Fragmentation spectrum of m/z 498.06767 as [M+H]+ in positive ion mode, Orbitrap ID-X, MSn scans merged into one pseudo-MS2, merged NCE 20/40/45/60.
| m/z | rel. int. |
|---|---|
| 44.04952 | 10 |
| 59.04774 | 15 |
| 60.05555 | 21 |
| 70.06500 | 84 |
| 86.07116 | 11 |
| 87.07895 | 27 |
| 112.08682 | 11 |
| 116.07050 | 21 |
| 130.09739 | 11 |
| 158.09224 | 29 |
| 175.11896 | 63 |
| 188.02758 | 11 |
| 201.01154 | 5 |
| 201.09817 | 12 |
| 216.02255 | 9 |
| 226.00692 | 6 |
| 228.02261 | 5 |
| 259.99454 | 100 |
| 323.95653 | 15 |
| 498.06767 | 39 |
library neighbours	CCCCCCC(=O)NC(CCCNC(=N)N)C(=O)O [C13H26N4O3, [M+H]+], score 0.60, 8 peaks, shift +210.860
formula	C17H19N7O5S3
groups	carboxylic acid, amide, sulfonamide, guanidine, benzene ring, thiophene
smiles	NC(N)=NCCCC(NC(=O)c1sccc1NS(=O)(=O)c1cccc2nsnc12)C(=O)O
